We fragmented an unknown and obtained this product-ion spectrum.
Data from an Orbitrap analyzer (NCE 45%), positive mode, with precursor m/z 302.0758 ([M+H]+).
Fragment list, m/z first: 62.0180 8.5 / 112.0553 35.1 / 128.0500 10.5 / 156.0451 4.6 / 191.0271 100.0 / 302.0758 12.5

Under [M+H]+, neutral M equals 302.0758 - 1.0073 = 301.0685 Da.
Mass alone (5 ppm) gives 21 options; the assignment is C15H12FN3OS, error 0.0 ppm, RDBE 11.
So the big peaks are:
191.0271 C9H7N2OS+, loss of C6H6FN
112.0553 C6H7FN+, loss of C9H6N2OS
Bond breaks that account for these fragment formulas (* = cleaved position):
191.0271 *C(=O)Nc1ccc2sc(C)nc2c1
112.0553 *c1ncc(F)cc1C
The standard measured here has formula C15H12FN3OS and structure Cc1nc2cc(NC(=O)c3ncc(F)cc3C)ccc2s1.
